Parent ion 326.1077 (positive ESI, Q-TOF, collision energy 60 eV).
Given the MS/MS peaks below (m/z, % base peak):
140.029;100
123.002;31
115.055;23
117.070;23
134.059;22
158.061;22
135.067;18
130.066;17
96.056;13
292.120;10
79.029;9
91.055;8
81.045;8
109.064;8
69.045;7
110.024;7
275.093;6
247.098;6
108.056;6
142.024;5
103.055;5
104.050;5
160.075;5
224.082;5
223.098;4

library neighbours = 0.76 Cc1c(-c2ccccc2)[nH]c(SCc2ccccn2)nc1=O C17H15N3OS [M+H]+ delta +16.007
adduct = [M+H]+
formula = C16H15N5OS
smiles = Cc1c(-c2ccccc2)[nH]c(SCc2nccc(N)n2)nc1=O
